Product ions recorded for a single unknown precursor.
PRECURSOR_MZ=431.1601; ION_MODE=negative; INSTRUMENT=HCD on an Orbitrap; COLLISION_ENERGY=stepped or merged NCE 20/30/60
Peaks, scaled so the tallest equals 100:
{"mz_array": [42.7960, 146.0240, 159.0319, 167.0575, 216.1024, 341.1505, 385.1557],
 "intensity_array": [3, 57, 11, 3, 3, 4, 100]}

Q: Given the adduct [M+HCOO]-, what is the neutral mass? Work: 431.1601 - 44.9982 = 386.1619 Da.
5 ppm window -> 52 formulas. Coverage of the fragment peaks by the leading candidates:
C22H24F2N2S -2.4 ppm, 98%
C16H23F5N2O3 -2.6 ppm, 57%
C24H22N2O3 -3.0 ppm, 98%
C15H24FN6O3P -3.3 ppm, 98%
C16H24ClFN6O2 -3.7 ppm, 98%
Fragment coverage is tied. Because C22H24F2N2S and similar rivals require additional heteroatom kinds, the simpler C24H22N2O3 is chosen (-3.0 ppm; RDBE 15).
What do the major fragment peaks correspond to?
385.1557 C24H21N2O3-, loss of formic acid from the adduct (CH2O2)
159.0319 C9H5NO2-, loss of C16H18NO3
146.0240 C8H4NO2-, loss of C17H19NO3
Suggested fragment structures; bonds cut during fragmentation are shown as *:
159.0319 *C(*)N1C(=O)c2ccccc2C1=O
146.0240 *N1C(=O)c2ccccc2C1=O
Best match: 2-(1,3-dioxo-1,3-dihydro-2H-isoindol-2-yl)-4-methyl-N-(2-naphthyl)pentanamide (C24H22N2O3), SMILES CC(C)CC(C(=O)Nc1ccc2ccccc2c1)N1C(=O)c2ccccc2C1=O
